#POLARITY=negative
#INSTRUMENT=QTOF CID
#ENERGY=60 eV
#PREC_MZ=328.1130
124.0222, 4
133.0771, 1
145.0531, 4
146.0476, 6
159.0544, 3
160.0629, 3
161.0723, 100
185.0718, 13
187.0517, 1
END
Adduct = [M-H]-
Formula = C17H19N3O2S
Groups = amide, benzene ring, thiazole
Smiles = CC(=O)Nc1c(C)ccc(NC(=O)c2cnc(C3CC3)s2)c1C
